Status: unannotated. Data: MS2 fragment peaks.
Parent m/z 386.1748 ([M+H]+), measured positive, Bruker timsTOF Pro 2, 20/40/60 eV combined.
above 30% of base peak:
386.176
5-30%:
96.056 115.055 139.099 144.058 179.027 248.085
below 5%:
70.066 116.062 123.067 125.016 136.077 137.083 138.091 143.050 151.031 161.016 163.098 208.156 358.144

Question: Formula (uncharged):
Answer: C20H24ClN5O
Question: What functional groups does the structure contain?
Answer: amide; tertiary amine; aniline nitrogen; benzene ring; pyrrolidine; pyrimidine; aryl chloride
Question: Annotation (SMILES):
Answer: C1(N(C)Cc2nccc(N)n2)CCN(C(=O)C2CC2c2ccc(Cl)cc2)C1
Question: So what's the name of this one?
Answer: 2-[({1-[2-(4-chlorophenyl)cyclopropanecarbonyl]pyrrolidin-3-yl}(methyl)amino)methyl]pyrimidin-4-amine
